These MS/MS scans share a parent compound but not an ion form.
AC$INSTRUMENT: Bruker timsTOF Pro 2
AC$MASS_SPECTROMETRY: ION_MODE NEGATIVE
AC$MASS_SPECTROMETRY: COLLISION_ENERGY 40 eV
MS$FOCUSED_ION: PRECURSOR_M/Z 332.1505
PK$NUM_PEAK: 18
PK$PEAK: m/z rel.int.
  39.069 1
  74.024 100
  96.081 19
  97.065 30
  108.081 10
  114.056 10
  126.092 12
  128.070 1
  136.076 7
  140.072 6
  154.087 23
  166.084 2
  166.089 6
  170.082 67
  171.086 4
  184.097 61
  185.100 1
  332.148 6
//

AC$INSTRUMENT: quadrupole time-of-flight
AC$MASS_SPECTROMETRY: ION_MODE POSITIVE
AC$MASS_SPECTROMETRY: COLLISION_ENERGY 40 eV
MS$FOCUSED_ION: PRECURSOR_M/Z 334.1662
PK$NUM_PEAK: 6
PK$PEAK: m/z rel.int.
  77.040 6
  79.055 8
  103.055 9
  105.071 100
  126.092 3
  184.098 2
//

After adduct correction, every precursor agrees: 333.1578 from 332.1505 as [M-H]-, 333.1589 from 334.1662 as [M+H]+.
Question: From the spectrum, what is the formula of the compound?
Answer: C18H23NO5
Question: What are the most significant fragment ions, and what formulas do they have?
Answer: from the [M+H]+ precursor, 105.071 C8H9+; 103.055 C8H7+; 79.055 C6H7+; 77.040 C6H5+
Question: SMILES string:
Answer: O=C(COCCc1ccccc1)N1CC2COCCC2(C(=O)O)C1
